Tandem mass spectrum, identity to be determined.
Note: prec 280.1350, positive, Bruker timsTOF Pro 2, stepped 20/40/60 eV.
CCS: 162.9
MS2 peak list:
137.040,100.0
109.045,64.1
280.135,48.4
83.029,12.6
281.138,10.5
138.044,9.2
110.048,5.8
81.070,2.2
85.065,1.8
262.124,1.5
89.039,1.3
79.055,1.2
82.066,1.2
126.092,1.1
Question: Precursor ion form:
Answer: [M+H]+
Question: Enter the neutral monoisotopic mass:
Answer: 279.1271
Question: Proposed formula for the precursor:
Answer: C15H19FNO3+
Question: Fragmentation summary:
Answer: 137.040 C8H6FO+, 109.045 C7H6F+
Question: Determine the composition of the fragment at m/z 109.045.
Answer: C7H6F+
Question: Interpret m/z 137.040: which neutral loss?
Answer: C7H13NO2
Question: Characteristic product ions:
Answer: 109.045 = fluorobenzyl
Question: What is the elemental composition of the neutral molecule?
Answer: C15H18FNO3
Question: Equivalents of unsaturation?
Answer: 7
Question: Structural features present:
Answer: carboxylic acid, amide, benzene ring, piperidine, aryl fluoride
Question: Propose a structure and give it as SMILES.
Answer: Cc1c(F)cccc1C(=O)N1CCC(CC(=O)O)CC1
